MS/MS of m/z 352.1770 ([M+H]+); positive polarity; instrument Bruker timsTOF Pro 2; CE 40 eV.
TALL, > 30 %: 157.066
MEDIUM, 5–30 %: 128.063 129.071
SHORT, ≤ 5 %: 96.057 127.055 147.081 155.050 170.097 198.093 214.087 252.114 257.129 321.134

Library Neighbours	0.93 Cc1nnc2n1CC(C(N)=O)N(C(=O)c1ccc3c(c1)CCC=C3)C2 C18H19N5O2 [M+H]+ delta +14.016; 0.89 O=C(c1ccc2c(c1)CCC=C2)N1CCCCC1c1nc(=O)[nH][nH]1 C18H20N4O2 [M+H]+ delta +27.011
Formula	C19H21N5O2
Groups	amide; benzene ring
Smiles	CNC(=O)C1Cn2c(C)nnc2CN1C(=O)c1ccc2c(c1)CCC=C2
